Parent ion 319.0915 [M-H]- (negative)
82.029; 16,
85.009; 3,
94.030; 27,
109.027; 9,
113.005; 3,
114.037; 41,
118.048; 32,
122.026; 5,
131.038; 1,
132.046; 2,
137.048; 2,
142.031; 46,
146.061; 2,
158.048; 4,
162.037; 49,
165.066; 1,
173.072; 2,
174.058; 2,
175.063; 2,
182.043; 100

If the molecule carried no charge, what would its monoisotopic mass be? 320.0984. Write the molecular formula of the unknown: C13H15F3N2O4. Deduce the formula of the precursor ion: C13H14F3N2O4-. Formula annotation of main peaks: 182.043 C6H7F3NO2-, 162.037 C6H6F2NO2-, 142.031 C6H5FNO2-. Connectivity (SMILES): Cc1noc(C)c1CC(=O)N1CC(C(=O)O)C(C(F)(F)F)C1. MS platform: Bruker timsTOF Pro 2. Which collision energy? 40 eV. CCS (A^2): 167.4.
